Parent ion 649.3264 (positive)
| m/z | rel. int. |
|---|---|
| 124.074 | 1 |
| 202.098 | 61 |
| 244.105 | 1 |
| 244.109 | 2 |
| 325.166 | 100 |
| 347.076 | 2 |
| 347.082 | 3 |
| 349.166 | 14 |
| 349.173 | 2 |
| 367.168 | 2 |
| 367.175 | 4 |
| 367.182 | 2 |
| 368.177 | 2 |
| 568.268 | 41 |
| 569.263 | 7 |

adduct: [2M+H]+
formula: C18H20N4O2
groups: amide; benzene ring; morpholine; pyrazole
smiles: Cc1ccc2[nH]nc(C(=O)N3CCOCC3c3cccn3C)c2c1
instrument: Bruker timsTOF Pro 2
collision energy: 20 eV
ccs: 243.4
